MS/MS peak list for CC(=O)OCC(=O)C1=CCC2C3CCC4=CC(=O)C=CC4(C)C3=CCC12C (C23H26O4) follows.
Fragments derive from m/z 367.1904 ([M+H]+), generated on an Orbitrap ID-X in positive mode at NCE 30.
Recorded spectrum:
{"mz": [43.0179, 101.0232, 105.0698, 121.0648, 133.0648, 135.0804, 139.0753, 147.0805, 151.0754, 159.0805, 161.0962, 165.0912, 171.0807, 173.0963, 187.1119, 289.1592], "relInt": [7, 5, 6, 8, 10, 8, 8, 60, 60, 6, 5, 5, 13, 100, 13, 7], "ann": ["C2H3O+", "C4H5O3+", "C8H9+", "C8H9O+", "C9H9O+", "C9H11O+", "C8H11O2+", "C10H11O+", "C9H11O2+", "C11H11O+", "C11H13O+", "C10H13O2+", "C12H11O+", "C12H13O+", "C13H15O+", "C21H21O+"]}
